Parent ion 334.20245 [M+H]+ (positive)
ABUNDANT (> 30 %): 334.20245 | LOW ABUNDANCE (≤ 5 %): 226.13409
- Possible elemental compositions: C20H23N5 (-0.5 ppm), C17H32FNS2 (-2.5 ppm), C19H27NO4 (+3.5 ppm); 10 CHNOPSFCl formulas within 5 ppm
- Proposed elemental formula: C20H23N5
- What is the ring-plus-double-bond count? 12
- What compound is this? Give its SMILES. c1ccc(Cn2cnnc2C2CCCN(Cc3ccccn3)C2)cc1
- Instrument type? Orbitrap ID-X
- Which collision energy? 20% (normalized)
